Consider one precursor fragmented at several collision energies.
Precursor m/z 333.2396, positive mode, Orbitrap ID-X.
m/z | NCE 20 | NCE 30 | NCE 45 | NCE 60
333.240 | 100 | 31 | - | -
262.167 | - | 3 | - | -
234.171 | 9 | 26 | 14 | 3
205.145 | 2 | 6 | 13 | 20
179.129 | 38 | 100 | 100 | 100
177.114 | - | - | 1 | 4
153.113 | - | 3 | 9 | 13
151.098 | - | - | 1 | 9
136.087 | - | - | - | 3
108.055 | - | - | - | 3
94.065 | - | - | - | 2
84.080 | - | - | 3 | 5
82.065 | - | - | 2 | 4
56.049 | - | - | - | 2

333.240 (C17H29N6O+) rules the low-energy spectrum, and 179.129 (C9H15N4+) rules the high-energy one.
Which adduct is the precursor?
[M+H]+
Exercise: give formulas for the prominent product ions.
234.171 C12H20N5+; 205.145 C11H17N4+; 179.129 C9H15N4+; 153.113 C7H13N4+
Neutral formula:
C17H28N6O
SMILES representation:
CCNc1cc(C)nc(N2CCN(CC(=O)N3CCCC3)CC2)n1
